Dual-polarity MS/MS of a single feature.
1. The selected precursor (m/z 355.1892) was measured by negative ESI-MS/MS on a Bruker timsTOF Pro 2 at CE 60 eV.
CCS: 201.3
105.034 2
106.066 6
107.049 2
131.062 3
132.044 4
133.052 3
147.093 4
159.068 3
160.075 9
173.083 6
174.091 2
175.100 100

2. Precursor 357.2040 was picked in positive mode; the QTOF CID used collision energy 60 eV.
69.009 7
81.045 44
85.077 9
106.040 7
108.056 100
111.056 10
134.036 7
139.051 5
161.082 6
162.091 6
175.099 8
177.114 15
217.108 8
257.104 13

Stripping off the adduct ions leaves 356.1965 from 355.1892 as [M-H]-, 356.1967 from 357.2040 as [M+H]+.
FORMULA	C18H24N6O2
FRAGMENTS	from the [M-H]- precursor, 175.100 C9H11N4-; 173.083 C9H9N4-; 159.068 C8H7N4-; 147.093 C9H11N2-
SMILES	n12cc(NC(=O)CCCc3nc(CCC)no3)ccc1nnc2C(C)C
